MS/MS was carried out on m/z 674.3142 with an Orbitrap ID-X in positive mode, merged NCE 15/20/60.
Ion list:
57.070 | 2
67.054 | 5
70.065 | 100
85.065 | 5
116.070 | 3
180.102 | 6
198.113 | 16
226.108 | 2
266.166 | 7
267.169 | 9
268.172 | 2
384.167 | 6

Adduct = [M+NH4]+
Neutral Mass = 656.2793
Precursor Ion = C30H48N3O14+
Fragments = 198.113 C10H16NO3+; 180.102 C10H14NO2+; 70.065 C4H8N+
Formula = C30H44N2O14
Name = amyloid P-IN-1
Smiles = O=C(OCOC(=O)C1CCCN1C(=O)CCCCC(=O)N1CCCC1C(=O)OCOC(=O)OC1CCOCC1)OC1CCOCC1
